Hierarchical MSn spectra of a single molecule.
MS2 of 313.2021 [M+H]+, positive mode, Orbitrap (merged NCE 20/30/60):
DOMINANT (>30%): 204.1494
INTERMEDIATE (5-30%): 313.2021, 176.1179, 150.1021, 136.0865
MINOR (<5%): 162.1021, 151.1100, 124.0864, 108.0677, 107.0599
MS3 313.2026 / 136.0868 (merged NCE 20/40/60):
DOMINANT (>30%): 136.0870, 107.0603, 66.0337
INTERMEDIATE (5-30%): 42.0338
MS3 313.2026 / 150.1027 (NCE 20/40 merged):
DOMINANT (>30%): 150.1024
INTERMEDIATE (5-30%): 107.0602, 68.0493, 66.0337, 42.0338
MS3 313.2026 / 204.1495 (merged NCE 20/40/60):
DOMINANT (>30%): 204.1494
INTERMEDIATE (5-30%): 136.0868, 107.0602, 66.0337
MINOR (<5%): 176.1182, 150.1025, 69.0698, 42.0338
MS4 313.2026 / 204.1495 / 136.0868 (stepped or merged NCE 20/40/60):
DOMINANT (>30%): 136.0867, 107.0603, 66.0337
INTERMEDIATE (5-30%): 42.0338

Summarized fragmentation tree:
C18H25N4O+, minus C11H15NO gives C7H10N3+
C18H25N4O+, minus C10H13NO gives C8H12N3+
C18H25N4O+, minus C6H7NO gives C12H18N3+, minus C5H8 gives C7H10N3+
What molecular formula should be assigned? C18H24N4O
What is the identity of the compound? 2,4-dimethyl-6-(4-{[(3-methylpyridin-4-yl)oxy]methyl}piperidin-1-yl)pyrimidine
In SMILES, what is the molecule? Cc1cc(N2CCC(COc3ccncc3C)CC2)nc(C)n1
